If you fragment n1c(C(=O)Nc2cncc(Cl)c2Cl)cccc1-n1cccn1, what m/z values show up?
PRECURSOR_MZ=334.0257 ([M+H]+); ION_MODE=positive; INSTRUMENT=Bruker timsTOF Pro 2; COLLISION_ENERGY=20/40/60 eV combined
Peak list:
# big peaks
117.0452; 144.0564 [C8H6N3+]; 298.0497 [C14H9ClN5O+]
# mid-size peaks
90.0341 [C6H4N+]; 172.0513 [C9H6N3O+]; 334.0265 [C14H10Cl2N5O+]
# small peaks
143.0484
Collision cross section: 172.9
